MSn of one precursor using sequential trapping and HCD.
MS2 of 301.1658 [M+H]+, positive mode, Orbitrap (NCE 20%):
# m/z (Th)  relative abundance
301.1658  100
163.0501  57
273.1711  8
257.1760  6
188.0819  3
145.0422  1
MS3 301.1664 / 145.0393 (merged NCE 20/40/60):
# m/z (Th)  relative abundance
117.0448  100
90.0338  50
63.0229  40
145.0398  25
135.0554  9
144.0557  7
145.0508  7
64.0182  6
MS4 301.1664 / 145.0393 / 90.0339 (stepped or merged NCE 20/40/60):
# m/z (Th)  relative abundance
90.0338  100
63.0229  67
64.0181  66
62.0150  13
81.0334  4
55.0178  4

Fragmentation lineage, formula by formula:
C16H21N4O2+, minus C8H16N2O gives C8H5N2O+, minus C2HNO gives C6H4N+
Formula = C16H20N4O2
Smiles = CC(C)CC1C(=O)NCCN1C(=O)c1cc2cnccc2[nH]1
